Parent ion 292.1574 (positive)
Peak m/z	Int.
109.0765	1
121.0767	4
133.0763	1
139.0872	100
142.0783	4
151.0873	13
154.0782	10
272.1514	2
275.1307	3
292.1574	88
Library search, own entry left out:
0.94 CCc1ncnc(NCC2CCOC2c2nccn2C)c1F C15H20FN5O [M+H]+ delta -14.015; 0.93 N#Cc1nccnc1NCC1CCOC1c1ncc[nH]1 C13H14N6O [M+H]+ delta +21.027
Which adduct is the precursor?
[M+H]+
From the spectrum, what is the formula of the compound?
C14H18FN5O
Ring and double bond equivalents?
8
Anyone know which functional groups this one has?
imidazole, pyrimidine, aryl fluoride
Structure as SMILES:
CCc1ncnc(NCC2CCOC2c2ncc[nH]2)c1F
Name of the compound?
6-ethyl-5-fluoro-N-{[(2R,3S)-2-(1H-imidazol-2-yl)oxolan-3-yl]methyl}pyrimidin-4-amine
Instrument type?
Bruker timsTOF Pro 2
Energy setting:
20 eV
CCS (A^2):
165.7
